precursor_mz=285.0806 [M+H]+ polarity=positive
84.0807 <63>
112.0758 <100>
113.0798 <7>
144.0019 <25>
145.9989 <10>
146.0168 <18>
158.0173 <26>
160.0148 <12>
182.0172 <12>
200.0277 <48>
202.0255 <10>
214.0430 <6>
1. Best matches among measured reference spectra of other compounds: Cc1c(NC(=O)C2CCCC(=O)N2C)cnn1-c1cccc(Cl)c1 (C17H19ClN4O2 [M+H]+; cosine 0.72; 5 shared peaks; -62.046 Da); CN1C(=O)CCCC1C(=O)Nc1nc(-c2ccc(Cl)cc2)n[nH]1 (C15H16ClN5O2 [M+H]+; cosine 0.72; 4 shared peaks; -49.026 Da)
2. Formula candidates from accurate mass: C10H17FO6S (+1.2 ppm), C13H14ClFN2O2 (+1.9 ppm), C9H16O10 (-3.6 ppm), C12H19Cl2FO2 (-4.5 ppm), C12H17N2O2PS (-5.3 ppm); 40 CHNOPSFCl formulas within 10 ppm
3. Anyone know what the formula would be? C13H14ClFN2O2
4. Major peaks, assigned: 214.0430 C10H10ClFNO+, 200.0277 C9H8ClFNO+, 182.0172 C9H6ClFN+, 158.0173 C7H6ClFN+, 146.0168 C6H6ClFN+, 144.0019 C6H4ClFN+, 112.0758 C6H10NO+, 84.0807 C5H10N+
5. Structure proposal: CN1CC(C(=O)Nc2ccc(F)c(Cl)c2)CCC1=O
6. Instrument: Bruker timsTOF Pro 2
7. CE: 40 eV
8. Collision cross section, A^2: 167.5
